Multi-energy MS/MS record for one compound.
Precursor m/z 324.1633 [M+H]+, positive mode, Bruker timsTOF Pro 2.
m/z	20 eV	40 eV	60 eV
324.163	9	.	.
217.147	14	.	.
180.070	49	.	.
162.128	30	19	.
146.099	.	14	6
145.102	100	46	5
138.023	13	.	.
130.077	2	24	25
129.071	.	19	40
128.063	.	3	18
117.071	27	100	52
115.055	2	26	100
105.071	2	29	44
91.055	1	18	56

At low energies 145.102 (C11H13+) dominates the spectrum; 115.055 (C9H7+) does so at high energies.
Assigned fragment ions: 217.147 C14H19NO+, 180.070 C6H14NO3S+, 162.128 C11H16N+, 145.102 C11H13+, 138.023 C3H8NO3S+, 130.077 C10H10+, 129.071 C10H9+, 128.063 C10H8+
Candidate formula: C17H25NO3S
Structural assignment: C1(CNC(=O)C(C)S(=O)(=O)C(C)C)(c2ccccc2C)CC1
Identified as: N-{[1-(2-methylphenyl)cyclopropyl]methyl}-2-(propane-2-sulfonyl)propanamide
